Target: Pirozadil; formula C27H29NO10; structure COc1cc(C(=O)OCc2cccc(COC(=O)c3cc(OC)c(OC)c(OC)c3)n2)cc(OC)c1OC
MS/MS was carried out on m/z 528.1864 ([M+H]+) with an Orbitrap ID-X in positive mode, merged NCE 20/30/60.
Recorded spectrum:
strong (>30%): 195.065 [C10H11O4+]
medium (5-30%): 139.075 [C8H11O2+] 152.047 [C8H8O3+] 185.081 [C9H13O4+]
weak (<5%): 79.054 81.033 81.070 95.049 109.065 [C7H9O+] 122.036 [C7H6O2+] 124.052 [C7H8O2+] 167.071 [C9H11O3+]
